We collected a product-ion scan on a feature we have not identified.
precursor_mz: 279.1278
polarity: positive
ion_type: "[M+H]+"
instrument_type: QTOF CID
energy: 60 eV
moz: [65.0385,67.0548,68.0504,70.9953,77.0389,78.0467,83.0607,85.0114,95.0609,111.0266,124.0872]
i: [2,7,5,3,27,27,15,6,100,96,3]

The [M+H]+ assignment implies a neutral mass of 279.1278 - 1.0073 = 278.1205 Da.
Elemental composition C13H18N4OS (+1.4 ppm, RDBE 7), picked from 20 formulas within 10 ppm.
Explaining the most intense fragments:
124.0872 C6H10N3+, loss of C7H9NOS
111.0266 C6H7S+, loss of C7H12N4O
95.0609 C5H7N2+, loss of C8H12N2OS
85.0114 C4H5S+, loss of C9H14N4O
83.0607 C4H7N2+, loss of C9H12N2OS
Fragment-to-structure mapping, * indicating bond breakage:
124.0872 *N(C)Cc1cnn(C)c1
111.0266 *Cc1ccc(C)s1
95.0609 *Cc1cnn(C)c1
85.0114 *c1ccc(*)s1
The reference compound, Cc1ccc(CNC(=O)N(C)Cc2cnn(C)c2)s1, has the formula C13H18N4OS.
